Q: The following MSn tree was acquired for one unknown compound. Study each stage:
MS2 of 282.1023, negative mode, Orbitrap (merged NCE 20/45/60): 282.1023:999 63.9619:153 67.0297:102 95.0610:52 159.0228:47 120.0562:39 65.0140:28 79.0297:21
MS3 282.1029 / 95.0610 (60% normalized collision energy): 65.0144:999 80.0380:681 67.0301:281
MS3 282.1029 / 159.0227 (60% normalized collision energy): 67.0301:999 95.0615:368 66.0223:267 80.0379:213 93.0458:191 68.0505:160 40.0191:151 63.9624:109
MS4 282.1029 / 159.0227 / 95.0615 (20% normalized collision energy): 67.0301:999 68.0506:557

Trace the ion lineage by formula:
C11H16N5O2S-, minus C6H9N3O2S gives C5H7N2-
C11H16N5O2S-, minus C6H9N3 gives C5H7N2O2S-, minus O2S gives C5H7N2-
{"adduct": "[M-H]-", "formula": "C11H17N5O2S", "smiles": "CCn1cc(S(=O)(=O)Nc2c(C)c(C)nn2C)cn1"}
